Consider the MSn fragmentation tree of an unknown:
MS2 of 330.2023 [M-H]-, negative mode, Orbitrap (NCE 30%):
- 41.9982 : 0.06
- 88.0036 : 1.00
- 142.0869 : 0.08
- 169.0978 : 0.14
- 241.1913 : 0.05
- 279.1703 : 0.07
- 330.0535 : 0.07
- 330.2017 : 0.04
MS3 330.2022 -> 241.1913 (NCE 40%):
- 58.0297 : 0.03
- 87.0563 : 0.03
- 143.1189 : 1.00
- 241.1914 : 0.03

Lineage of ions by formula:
C15H28N3O5- -(C2H3NO3)-> C13H25N2O2-
Formula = C15H29N3O5
Class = Organooxygen compounds / Alcohols and polyols
Name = Marimastat
Smiles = CNC(=O)C(NC(=O)C(CC(C)C)C(O)C(=O)NO)C(C)(C)C
